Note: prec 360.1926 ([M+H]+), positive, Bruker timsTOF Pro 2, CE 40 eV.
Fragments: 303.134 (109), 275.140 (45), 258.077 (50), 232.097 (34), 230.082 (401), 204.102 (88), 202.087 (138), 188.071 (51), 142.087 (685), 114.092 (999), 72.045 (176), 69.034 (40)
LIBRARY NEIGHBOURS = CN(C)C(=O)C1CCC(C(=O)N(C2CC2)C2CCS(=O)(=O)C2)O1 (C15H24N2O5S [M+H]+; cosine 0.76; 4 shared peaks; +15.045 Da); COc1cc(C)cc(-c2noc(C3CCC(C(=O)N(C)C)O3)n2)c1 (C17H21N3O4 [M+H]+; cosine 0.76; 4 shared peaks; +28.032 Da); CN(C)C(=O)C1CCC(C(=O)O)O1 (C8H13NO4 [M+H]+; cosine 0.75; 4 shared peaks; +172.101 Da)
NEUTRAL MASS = 359.1845
FORMULA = C19H25N3O4
FRAGMENTS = 230.082 C13H12NO3+, 202.087 C12H12NO2+, 142.087 C7H12NO2+, 114.092 C6H12NO+, 72.045 C3H6NO+
GROUPS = amide, benzene ring
NAME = rac-(2R,5S)-N5-[5-(cyclopropylcarbamoyl)-2-methylphenyl]-N2,N2-dimethyloxolane-2,5-dicarboxamide
SMILES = Cc1ccc(C(=O)NC2CC2)cc1NC(=O)C1CCC(C(=O)N(C)C)O1
